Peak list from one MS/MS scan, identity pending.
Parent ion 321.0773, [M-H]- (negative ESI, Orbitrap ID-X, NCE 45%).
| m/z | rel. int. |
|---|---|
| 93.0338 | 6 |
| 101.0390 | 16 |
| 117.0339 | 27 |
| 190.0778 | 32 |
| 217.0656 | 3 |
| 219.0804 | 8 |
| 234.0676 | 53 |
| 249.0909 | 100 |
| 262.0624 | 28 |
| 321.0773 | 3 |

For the [M-H]- case the neutral comes to 321.0773 + 1.0073 = 322.0846 Da.
Candidates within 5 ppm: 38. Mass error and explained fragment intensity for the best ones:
C19H14O5 +1.4 ppm, 99%
C17H16F2O2S +2.1 ppm, 100%
C9H12F2N6O5 +2.6 ppm, 100%
Equal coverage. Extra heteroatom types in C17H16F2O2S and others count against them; C19H14O5 stands (+1.4 ppm, RDBE 13).
Interpreting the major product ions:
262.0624 C17H10O3-, loss of C2H3O2
249.0909 C17H13O2-, loss of C2O3
234.0676 C16H10O2-, loss of C3H3O3
219.0804 C16H11O-, loss of C3H2O4
190.0778 C15H10-, loss of C4H3O5
117.0339 C8H5O-, loss of C11H8O4
101.0390 C8H5-, loss of C11H8O5
Final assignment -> vulpinic acid, C19H14O5, c1(C2=C(O)C(=C(C(=O)OC)c3ccccc3)OC2=O)ccccc1
To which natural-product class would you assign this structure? Shikimates and Phenylpropanoids > Diazotetronic acids and derivatives > Pulvinones
